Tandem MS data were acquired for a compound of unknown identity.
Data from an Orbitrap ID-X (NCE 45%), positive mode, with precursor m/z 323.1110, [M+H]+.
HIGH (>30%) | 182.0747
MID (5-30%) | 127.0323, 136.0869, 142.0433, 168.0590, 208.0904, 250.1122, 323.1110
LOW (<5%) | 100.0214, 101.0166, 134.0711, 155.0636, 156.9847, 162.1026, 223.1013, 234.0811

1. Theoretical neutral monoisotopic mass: 322.1034
2. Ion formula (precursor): C13H19N6S2+
3. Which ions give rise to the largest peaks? 208.0904 C10H14N3S+, 182.0747 C8H12N3S+, 168.0590 C7H10N3S+, 142.0433 C5H8N3S+, 127.0323 C5H7N2S+
4. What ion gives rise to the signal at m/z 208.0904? C10H14N3S+
5. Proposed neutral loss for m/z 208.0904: C3H5N3S
6. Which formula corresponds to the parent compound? C13H18N6S2
7. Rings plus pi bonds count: 8
8. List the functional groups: thioether, piperazine, pyrimidine
9. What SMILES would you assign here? CSc1nc(C)cc(N2CCN(c3nc(C)ns3)CC2)n1
